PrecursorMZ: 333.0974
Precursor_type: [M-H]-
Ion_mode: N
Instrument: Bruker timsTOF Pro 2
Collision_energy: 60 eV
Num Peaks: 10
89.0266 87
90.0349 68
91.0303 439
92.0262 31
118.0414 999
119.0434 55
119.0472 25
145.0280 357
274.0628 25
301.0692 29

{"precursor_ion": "C16H12F3N4O-", "formula": "C16H13F3N4O", "rdbe": "11", "groups": "amide, benzene ring, pyridine, trifluoromethyl", "smiles": "CC(NC(=O)c1ccc2nncn2c1)c1cccc(C(F)(F)F)c1"}
